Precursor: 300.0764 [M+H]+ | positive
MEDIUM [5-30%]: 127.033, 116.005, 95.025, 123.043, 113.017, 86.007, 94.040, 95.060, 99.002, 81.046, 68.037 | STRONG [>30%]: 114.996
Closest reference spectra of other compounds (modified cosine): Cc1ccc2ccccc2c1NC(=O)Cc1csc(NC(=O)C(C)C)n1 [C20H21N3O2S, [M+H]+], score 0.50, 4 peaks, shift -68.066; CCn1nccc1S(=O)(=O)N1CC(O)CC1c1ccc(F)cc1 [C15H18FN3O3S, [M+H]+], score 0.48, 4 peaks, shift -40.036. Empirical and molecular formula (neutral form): C10H13N5O4S. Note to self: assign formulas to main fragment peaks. 114.996 C3H3N2OS+, 113.017 C4H5N2S+, 95.025 C4H3N2O+. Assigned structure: CCn1nccc1S(=O)(=O)Nc1cnn(C)c1C(=O)O. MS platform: Bruker timsTOF Pro 2. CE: 60 eV. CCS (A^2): 162.8.
